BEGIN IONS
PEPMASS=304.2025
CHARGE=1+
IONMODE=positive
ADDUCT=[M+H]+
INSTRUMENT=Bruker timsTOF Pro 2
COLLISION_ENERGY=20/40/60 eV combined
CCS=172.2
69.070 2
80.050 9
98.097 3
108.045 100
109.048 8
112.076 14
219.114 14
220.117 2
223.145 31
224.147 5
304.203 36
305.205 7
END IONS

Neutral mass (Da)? 303.1947
Q: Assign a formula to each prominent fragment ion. 223.145 C12H19N2O2+; 219.114 C12H15N2O2+; 108.045 C6H6NO+
Anyone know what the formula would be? C17H25N3O2
Q: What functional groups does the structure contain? amide, piperidine
Structure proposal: Cn1cccc1C(=O)N1CCC(C(=O)N2CCCCC2)CC1
Which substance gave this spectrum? 1-(1-methyl-1H-pyrrole-2-carbonyl)-4-(piperidine-1-carbonyl)piperidine
